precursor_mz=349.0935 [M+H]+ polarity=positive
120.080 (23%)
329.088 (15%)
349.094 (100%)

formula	C13H15F3N4O2S
fragments	329.088 C13H15F2N4O2S+; 120.080 C8H10N+
groups	sulfonamide; pyridine; pyrazole; trifluoromethyl
smiles	Cn1nc(C(F)(F)F)cc1S(=O)(=O)NCCCc1ccccn1
instrument	Orbitrap ID-X
collision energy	NCE 20%
